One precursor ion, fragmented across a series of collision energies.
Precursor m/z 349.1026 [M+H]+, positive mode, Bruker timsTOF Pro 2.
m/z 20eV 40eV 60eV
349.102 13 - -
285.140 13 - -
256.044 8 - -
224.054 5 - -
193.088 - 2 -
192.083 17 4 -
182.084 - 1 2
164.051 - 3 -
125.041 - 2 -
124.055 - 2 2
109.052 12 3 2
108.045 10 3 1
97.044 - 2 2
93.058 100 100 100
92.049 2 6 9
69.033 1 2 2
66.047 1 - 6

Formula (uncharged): C17H17FN2O3S
Annotation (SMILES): Cc1cc(F)c(S(=O)(=O)Nc2ccccc2)cc1NC(=O)C1CC1
